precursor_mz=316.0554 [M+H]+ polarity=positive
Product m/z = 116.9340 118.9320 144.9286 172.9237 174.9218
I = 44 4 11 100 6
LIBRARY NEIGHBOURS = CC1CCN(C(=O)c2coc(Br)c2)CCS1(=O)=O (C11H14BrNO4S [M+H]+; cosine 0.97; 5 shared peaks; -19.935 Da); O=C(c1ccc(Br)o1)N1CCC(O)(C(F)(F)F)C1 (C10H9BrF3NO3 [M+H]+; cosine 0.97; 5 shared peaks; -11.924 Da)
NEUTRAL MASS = 315.0470
FORMULA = C13H18BrNO3
SMILES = O=C(c1cc(Br)co1)N1CCCC(CCO)CC1
INSTRUMENT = Bruker timsTOF Pro 2
COLLISION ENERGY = 60 eV
CCS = 163.3
